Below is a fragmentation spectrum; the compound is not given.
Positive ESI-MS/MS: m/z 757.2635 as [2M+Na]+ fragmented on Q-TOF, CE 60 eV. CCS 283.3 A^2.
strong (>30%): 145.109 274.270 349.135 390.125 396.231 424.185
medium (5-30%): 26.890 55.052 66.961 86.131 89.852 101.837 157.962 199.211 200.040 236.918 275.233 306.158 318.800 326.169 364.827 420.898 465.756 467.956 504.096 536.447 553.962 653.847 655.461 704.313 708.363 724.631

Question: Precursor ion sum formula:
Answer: C34H44F2N6NaO6S2+
Question: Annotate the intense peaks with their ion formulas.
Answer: 55.052 C4H7+
Question: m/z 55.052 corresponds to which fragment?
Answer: C4H7+
Question: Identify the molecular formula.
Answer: C17H22FN3O3S
Question: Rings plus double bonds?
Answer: 8
Question: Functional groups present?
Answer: sulfonamide; benzene ring; pyrazole; aryl fluoride
Question: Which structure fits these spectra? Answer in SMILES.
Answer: Cc1cnn(-c2ccc(S(=O)(=O)NC3CCOC(C)(C)C3)cc2F)c1
